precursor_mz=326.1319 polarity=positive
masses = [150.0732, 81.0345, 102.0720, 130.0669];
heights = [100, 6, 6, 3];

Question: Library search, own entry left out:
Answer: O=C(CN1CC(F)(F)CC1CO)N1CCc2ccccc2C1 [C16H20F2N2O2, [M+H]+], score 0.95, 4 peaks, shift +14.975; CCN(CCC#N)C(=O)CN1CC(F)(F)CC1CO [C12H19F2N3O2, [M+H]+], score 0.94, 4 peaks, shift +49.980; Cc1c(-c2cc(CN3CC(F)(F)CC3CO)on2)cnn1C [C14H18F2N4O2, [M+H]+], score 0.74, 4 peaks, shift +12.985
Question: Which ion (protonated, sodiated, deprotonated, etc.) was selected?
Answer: [M+H]+
Question: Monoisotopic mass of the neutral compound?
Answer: 325.1238
Question: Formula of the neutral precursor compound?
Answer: C15H17F2N3O3
Question: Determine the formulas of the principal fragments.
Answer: 150.0732 C6H10F2NO+; 130.0669 C6H9FNO+; 102.0720 C5H9FN+
Question: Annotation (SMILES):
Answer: O=C1CN(C(=O)CN2CC(F)(F)CC2CO)c2ccccc2N1
Question: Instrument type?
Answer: Bruker timsTOF Pro 2
Question: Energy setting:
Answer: 40 eV
